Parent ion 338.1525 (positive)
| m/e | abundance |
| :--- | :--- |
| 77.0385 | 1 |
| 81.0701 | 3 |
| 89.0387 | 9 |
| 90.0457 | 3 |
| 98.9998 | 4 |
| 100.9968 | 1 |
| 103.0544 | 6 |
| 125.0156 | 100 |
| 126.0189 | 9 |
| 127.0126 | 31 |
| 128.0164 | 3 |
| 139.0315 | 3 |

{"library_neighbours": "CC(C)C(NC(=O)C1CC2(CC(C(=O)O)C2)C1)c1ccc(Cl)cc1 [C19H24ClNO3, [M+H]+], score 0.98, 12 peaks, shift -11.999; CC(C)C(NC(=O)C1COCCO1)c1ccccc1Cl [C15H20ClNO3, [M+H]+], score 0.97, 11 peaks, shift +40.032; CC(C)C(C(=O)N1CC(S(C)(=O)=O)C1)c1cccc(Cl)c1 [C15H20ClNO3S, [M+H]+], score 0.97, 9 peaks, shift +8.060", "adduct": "[M+H]+", "formula": "C18H24ClNO3", "precursor_ion": "C18H25ClNO3+", "fragments": "125.0156 C7H6Cl+; 89.0387 C7H5+; 81.0701 C6H9+", "diagnostic_ions": "125.0156 = chlorobenzyl", "groups": "carboxylic acid; amide; benzene ring; aryl chloride", "smiles": "CC(C)C(NC(=O)C1CCC(C(=O)O)CC1)c1ccc(Cl)cc1", "instrument": "Bruker timsTOF Pro 2", "collision_energy": "60 eV", "ccs": "187.0"}
